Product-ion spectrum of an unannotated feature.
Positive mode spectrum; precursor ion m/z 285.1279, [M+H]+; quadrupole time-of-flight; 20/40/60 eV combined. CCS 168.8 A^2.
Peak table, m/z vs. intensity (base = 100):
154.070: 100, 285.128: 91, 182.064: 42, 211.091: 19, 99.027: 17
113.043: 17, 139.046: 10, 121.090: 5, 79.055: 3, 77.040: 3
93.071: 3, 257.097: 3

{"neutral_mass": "284.1195", "precursor_ion": "C13H21N2O3S+", "fragments": "211.091 C10H15N2OS+, 182.064 C9H12NOS+, 154.070 C8H12NS+, 139.046 C7H9NS+", "neutral_losses": "C3H6O2 (C3H6O2 (methyl acetate or propionic acid)) to 211.091", "formula": "C13H20N2O3S", "rdbe": "5", "groups": "ester, amide, thiazole", "smiles": "CCOC(=O)CNC(=O)Cc1nc(C(C)C)c(C)s1", "name": "ethyl 2-{2-[5-methyl-4-(propan-2-yl)-1,3-thiazol-2-yl]acetamido}acetate"}
